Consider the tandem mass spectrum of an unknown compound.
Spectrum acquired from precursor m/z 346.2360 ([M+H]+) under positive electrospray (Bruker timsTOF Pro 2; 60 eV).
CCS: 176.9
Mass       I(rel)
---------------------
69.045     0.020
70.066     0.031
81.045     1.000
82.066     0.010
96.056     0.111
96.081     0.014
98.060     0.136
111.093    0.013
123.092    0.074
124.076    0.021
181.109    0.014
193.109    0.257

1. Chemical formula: C17H27N7O
2. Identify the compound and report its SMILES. CC(C(=O)N1CCCN(Cc2nccn2C(C)C)CC1)n1cncn1
3. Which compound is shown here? 1-(4-{[1-(propan-2-yl)-1H-imidazol-2-yl]methyl}-1,4-diazepan-1-yl)-2-(1H-1,2,4-triazol-1-yl)propan-1-one
